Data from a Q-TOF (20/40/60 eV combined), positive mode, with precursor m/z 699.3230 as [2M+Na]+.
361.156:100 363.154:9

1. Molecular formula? C17H26N2O3S
